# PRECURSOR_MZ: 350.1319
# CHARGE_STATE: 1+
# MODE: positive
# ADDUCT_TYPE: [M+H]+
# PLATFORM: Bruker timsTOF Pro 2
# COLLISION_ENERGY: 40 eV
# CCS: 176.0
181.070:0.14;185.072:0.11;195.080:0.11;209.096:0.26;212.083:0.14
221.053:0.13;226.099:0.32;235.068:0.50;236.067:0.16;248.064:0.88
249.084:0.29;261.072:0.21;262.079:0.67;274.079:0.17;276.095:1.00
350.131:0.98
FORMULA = C17H17F2N3O3
SMILES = CC1CN(c2c(C#N)cnc3ccc(OC(F)F)cc23)CC(CO)O1
